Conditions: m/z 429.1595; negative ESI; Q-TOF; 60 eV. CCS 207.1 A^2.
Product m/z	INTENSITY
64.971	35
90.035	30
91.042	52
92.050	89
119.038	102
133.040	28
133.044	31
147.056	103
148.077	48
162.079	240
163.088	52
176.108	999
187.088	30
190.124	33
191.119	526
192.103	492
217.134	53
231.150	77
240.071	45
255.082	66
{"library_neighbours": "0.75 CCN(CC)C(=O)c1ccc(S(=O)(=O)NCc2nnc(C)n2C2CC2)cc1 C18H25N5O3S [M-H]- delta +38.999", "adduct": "[M-H]-", "formula": "C21H26N4O4S", "precursor_ion": "C21H25N4O4S-", "smiles": "CCN(CC)C(=O)c1ccc(S(=O)(=O)NC2CCN(C(=O)c3ccccn3)C2)cc1", "name": "N,N-diethyl-4-{[1-(pyridine-2-carbonyl)pyrrolidin-3-yl]sulfamoyl}benzamide"}
